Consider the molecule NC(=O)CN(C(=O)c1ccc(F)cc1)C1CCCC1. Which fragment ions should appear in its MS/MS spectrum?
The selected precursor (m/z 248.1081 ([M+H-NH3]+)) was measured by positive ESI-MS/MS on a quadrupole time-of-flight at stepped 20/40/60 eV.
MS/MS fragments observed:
74.0159 -> 0.03
75.0238 -> 0.05
95.0299 -> 0.37
123.0250 -> 1.00
220.1145 -> 0.06
